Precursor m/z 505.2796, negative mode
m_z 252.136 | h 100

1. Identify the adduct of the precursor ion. [2M-H]-
2. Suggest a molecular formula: C12H19N3O3
3. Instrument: Bruker timsTOF Pro 2
4. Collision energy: 20 eV
5. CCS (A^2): 219.9
